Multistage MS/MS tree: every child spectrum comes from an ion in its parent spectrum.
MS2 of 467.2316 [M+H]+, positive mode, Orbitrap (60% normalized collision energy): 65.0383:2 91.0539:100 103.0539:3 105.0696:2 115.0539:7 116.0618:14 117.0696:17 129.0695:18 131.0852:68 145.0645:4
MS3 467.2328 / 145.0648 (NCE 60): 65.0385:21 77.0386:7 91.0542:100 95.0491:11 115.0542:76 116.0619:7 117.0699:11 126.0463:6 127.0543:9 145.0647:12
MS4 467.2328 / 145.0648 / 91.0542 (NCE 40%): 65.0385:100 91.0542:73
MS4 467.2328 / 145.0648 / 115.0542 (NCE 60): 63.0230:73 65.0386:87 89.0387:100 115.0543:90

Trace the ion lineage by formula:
C30H31N2O3+, minus C20H22N2O2 gives C10H9O+, minus C3H2O gives C7H7+
C30H31N2O3+, minus C20H22N2O2 gives C10H9O+, minus CH2O gives C9H7+
{"formula": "C30H30N2O3", "smiles": "c1ccc(C2CC(N(C)C(=O)C3C4C5C=CC(C6C(=O)N(Cc7ccccc7)C(=O)C56)C34)C2)cc1"}
